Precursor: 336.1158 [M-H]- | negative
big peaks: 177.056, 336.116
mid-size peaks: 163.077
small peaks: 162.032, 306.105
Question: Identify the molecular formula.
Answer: C16H17F2N3O3
Question: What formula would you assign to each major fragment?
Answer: 177.056 C10H9O3-, 163.077 C10H11O2-
Question: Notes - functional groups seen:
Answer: amide, methoxy, benzene ring, pyrazole
Question: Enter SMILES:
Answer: COc1ccc2c(c1)OCC(C(=O)Nc1cnn(CC(F)F)c1)C2
Question: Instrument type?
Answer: Bruker timsTOF Pro 2
Question: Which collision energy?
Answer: 20 eV
Question: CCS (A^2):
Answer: 195.3
